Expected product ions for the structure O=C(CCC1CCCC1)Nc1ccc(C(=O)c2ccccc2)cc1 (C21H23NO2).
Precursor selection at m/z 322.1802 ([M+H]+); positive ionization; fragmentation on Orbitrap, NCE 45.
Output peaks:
{79.0538, 6} C6H7+
{95.0488, 4} C6H7O+
{105.0331, 100} C7H5O+
{107.0852, 2} C8H11+
{120.0440, 36} C7H6NO+
{121.0280, 3}
{198.0913, 51} C13H12NO+
